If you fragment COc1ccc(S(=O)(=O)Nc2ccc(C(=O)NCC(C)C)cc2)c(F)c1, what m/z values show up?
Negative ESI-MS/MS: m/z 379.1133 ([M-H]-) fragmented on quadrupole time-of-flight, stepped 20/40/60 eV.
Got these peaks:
{110.0176, 4} [C6H3FO-]; {161.0411, 30}; {181.0535, 14}; {200.0522, 3}; {201.0599, 4}
{280.1223, 10}; {300.1290, 28}; {379.1140, 100} [C18H20FN2O4S-]
Ion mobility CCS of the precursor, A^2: 198.4
